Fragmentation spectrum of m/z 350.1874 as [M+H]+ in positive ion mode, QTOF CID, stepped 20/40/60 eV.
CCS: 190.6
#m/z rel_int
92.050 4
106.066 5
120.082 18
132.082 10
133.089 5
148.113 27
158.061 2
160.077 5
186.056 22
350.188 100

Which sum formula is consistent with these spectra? C21H23N3O2
PRECURSOR_FORMULA: C21H24N3O2+
Interpret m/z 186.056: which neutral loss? C10H16N2
Elucidated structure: CC(C)C(CNC(=O)c1cn(C)c(=O)c2ccccc12)c1cccnc1
